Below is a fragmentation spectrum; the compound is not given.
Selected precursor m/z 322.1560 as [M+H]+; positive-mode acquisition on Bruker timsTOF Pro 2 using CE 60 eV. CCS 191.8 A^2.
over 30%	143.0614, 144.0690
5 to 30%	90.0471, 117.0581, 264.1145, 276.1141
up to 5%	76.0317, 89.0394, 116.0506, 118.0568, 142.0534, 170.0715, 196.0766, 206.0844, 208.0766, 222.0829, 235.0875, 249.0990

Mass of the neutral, [M+H]+ basis: 322.1560 - 1.0073 = 321.1487 Da
formula_candidates=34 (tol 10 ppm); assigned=C19H19N3O2; error=+3.1 ppm; rdbe=12
Breaking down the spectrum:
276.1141 C17H14N3O+, loss of ethanol (C2H6O)
264.1145 C16H14N3O+, loss of C3H6O
144.0690 C9H8N2+, loss of C10H12NO2
143.0614 C9H7N2+, loss of C10H13NO2
117.0581 C8H7N+, loss of C11H13N2O2
Annotated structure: N-(2-ethoxy-4-methylphenyl)-3-(1H-imidazol-1-yl)benzamide (C19H19N3O2), O=C(Nc1ccc(C)cc1OCC)c1cccc(-n2ccnc2)c1
